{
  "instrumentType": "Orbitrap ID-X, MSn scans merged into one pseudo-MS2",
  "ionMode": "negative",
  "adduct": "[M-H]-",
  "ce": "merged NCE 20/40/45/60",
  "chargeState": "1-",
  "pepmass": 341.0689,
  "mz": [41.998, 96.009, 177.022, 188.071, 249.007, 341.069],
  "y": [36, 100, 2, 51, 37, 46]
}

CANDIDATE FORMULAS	C14H19ClF3O2P (-0.4 ppm), C18H15ClN2O3 (-2.8 ppm), C11H11F5N4O3 (+3.1 ppm), C9H17ClFN6O3P (-3.1 ppm), C10H17Cl2FN6O2 (-3.6 ppm); 52 CHNOPSFCl formulas within 5 ppm
FORMULA	C18H15ClN2O3
FRAGMENTS	249.007 C11H6ClN2O3-; 188.071 C11H10NO2-; 96.009 C4H2NO2-; 41.998 CNO-
SMILES	O=C(NN1C(=O)C2C3C=CC(C4CC34)C2C1=O)c1ccc(Cl)cc1
